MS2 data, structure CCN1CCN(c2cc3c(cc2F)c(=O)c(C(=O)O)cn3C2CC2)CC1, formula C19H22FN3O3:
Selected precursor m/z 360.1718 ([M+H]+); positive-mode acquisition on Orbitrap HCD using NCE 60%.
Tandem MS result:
abundant | 44.0494 [C2H6N+]	72.0805 [C4H10N+]	84.0805 [C5H10N+]	203.0615 [C11H8FN2O+]	204.0693 [C11H9FN2O+]	245.1085 [C14H14FN2O+]
less abundant | 70.0649 [C4H8N+]	189.0458 [C10H6FN2O+]
